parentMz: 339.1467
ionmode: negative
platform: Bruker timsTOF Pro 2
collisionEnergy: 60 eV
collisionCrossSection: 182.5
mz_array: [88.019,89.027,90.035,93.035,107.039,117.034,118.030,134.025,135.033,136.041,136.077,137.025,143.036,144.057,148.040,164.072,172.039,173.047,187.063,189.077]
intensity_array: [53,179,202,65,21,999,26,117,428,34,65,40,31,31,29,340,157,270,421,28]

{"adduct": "[M-H]-", "neutral_mass": "340.1535", "precursor_ion": "C18H19N4O3-", "fragments": "187.063 C9H7N4O-, 173.047 C8H5N4O-, 172.039 C10H6NO2-, 164.072 C9H10NO2-, 117.034 C8H5O-", "formula": "C18H20N4O3", "rdbe": "11", "groups": "amide, methoxy, benzene ring", "smiles": "[nH]1nnc2cc(C(=O)N(CC)Cc3ccc(OC)c(OC)c3)ccc12"}
